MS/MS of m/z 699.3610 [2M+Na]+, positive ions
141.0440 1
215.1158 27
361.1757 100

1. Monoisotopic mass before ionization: 338.1855
2. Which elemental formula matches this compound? C18H22N6O
3. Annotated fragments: 361.1757 C18H22N6NaO+; 215.1158 C11H16N2NaO+
4. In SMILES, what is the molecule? CC(NC(=O)N1CC2CC=CCC2C1)c1nnnn1-c1ccccc1
5. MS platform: Bruker timsTOF Pro 2
6. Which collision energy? 40 eV
7. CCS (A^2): 265.1
